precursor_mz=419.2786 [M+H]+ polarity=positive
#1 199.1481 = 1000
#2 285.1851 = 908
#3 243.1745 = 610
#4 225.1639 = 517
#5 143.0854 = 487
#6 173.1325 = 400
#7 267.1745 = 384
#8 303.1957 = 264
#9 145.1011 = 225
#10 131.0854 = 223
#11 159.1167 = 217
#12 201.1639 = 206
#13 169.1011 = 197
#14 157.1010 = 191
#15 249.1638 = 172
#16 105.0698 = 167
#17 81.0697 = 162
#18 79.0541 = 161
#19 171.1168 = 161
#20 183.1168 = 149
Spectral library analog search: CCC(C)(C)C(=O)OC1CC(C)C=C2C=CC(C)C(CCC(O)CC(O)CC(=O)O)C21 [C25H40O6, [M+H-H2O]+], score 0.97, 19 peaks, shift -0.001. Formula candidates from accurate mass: C19H31FN10 (-0.9 ppm), C25H38O5 (-1.4 ppm), C21H34F4N4 (-1.5 ppm), C26H42S2 (-3.5 ppm), C16H32F2N10O (-3.7 ppm); 23 CHNOPSFCl formulas within 5 ppm. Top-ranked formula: C25H38O5. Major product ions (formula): 285.1851 C19H25O2+; 243.1745 C17H23O+; 199.1481 C15H19+. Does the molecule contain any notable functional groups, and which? ester, lactone, alcohol. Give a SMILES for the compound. CC(C)(CC)C(=O)OC1CC(C)C=C2C=CC(C)C(CCC3CC(O)CC(=O)O3)C21. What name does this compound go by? simvastatin. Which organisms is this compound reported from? Neosartorya udagawae, Aspergillus udagawae. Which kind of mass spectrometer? Orbitrap ID-X. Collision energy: stepped or merged NCE 15/20/60.
